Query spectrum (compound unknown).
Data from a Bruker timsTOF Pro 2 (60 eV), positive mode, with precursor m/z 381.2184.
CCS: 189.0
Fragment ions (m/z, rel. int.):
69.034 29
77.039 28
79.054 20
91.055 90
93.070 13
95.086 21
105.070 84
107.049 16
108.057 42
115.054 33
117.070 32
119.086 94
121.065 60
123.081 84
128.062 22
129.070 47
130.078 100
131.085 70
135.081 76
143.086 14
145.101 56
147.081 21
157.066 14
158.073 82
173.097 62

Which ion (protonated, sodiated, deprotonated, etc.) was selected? [M+H]+. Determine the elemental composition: C23H28N2O3. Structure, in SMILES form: Cc1ccc(CNC(=O)NC2(C)Cc3ccccc3C2)c(OC2CCOC2)c1.
